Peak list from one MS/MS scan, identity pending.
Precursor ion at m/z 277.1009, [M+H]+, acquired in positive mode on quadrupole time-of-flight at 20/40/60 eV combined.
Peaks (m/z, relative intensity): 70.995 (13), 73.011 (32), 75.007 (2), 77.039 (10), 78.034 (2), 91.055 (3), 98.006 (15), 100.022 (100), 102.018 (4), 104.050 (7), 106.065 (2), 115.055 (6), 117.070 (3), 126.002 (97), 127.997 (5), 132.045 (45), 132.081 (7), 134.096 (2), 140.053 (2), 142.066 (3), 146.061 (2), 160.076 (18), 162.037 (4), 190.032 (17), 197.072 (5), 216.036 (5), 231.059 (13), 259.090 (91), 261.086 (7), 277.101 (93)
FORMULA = C14H16N2O2S
SMILES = Cc1ncsc1C(=O)Nc1cccc(CCCO)c1
